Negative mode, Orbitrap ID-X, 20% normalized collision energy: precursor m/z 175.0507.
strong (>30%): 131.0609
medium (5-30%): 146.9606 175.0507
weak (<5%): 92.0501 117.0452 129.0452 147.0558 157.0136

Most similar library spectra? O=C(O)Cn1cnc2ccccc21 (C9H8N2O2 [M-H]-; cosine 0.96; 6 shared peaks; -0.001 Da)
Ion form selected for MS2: [M-H]-
Assigned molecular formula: C9H8N2O2
Can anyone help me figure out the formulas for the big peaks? 147.0558 C8H7N2O-; 131.0609 C8H7N2-
Structural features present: carboxylic acid, benzene ring, imidazole
Proposed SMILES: Cn1cnc2cccc(C(=O)O)c21
